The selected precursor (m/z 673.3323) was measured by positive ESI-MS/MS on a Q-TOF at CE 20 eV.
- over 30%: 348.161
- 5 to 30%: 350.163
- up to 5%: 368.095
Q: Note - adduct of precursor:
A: [2M+Na]+
Q: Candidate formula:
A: C17H27NO3S
